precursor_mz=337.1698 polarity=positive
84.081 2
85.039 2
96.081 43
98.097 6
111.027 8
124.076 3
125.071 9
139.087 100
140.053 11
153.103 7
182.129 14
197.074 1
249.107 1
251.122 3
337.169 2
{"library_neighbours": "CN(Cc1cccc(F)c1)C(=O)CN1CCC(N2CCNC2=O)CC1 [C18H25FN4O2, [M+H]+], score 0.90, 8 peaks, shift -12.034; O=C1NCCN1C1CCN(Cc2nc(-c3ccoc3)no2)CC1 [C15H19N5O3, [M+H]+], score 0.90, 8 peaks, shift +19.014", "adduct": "[M+H]+", "neutral_mass": "336.1620", "formula": "C16H24N4O2S", "precursor_ion": "C16H25N4O2S+", "fragments": "182.129 C9H16N3O+; 153.103 C8H13N2O+; 140.053 C7H10NS+; 139.087 C7H11N2O+; 125.071 C6H9N2O+; 111.027 C6H7S+; 98.097 C6H12N+; 96.081 C6H10N+", "smiles": "O=C(CN1CCC(N2CCNC2=O)CC1)NCCc1ccsc1", "instrument": "Bruker timsTOF Pro 2", "collision_energy": "40 eV", "ccs": "180.1"}
